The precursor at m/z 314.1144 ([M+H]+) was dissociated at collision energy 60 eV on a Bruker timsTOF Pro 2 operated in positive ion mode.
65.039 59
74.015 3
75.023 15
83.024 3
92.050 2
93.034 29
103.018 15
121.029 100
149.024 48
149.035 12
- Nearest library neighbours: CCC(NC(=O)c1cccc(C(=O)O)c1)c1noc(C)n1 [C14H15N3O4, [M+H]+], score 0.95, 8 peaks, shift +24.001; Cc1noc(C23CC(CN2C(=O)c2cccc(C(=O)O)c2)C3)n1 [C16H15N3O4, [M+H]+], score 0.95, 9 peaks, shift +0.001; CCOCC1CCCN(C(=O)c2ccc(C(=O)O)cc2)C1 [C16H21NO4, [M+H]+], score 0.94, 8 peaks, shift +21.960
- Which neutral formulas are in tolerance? C16H21ClFNS (+1.3 ppm), C16H15N3O4 (+2.8 ppm), C14H12FN7O (-5.2 ppm), C11H15F4N3O3 (+6.9 ppm), C9H17F6N3S (+7.6 ppm); 45 CHNOPSFCl formulas within 10 ppm
- Which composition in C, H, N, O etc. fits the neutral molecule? C16H15N3O4
- Composition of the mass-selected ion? C16H16N3O4+
- What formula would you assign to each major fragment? 149.024 C8H5O3+, 121.029 C7H5O2+, 103.018 C7H3O+, 93.034 C6H5O+, 65.039 C5H5+
- What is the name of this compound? 4-[1-(3-methyl-1,2,4-oxadiazol-5-yl)-2-azabicyclo[2.1.1]hexane-2-carbonyl]benzoic acid
- Predicted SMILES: n1oc(C23CC(CN2C(=O)c2ccc(C(=O)O)cc2)C3)nc1C
